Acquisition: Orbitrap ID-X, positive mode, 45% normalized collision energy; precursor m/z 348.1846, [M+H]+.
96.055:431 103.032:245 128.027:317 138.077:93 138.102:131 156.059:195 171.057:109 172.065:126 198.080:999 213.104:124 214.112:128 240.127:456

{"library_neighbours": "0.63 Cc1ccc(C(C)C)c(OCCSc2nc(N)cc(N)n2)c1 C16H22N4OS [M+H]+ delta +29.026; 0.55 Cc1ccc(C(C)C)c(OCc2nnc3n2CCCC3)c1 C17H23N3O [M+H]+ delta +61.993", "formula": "C17H25N5OS", "groups": "thioether, benzene ring", "name": "4-N-ethyl-6-[2-(4-methylphenoxy)ethylsulfanyl]-2-N-propan-2-yl-1,3,5-triazine-2,4-diamine", "smiles": "CCNc1nc(NC(C)C)nc(SCCOc2ccc(C)cc2)n1"}
